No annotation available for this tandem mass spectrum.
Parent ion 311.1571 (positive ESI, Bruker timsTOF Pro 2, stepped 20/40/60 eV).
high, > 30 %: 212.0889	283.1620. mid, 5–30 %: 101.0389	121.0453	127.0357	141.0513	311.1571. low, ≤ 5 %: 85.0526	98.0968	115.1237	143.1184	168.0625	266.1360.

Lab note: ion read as [M+H]+, so M = 311.1571 - 1.0073 = 310.1498 Da.
Exam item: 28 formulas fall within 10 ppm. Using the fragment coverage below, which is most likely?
C11H26N4O2S2 +0.3 ppm, 78%
C16H20F2N2O2 +1.7 ppm, 99%
C9H17F3N8O +6.7 ppm, 69%
C11H26N4O2S2 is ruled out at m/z 121.0453, a fragment that C16H20F2N2O2 explains as C8H6F+.
On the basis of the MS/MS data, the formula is C16H20F2N2O2 (+1.7 ppm; 7 rings and double bonds).
Product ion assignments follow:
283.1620 C15H21F2N2O+, loss of carbon monoxide (CO)
212.0889 C11H12F2NO+, loss of C5H9NO
141.0513 C8H7F2+, loss of C8H14N2O2
127.0357 C7H5F2+, loss of C9H16N2O2
121.0453 C8H6F+, loss of C8H15FN2O2
101.0389 C8H5+, loss of C8H16F2N2O2
Rough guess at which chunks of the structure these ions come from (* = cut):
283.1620 *NCCN(C(=O)CCc1cc(F)ccc1F)C(*)C(C)C
212.0889 *CCN(*)C(=O)CCc1cc(F)ccc1F
141.0513 *CCc1cc(F)ccc1F
127.0357 *Cc1cc(F)ccc1F
Pretty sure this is CC(C)C1C(=O)NCCN1C(=O)CCc1cc(F)ccc1F - formula checks out as C16H20F2N2O2.
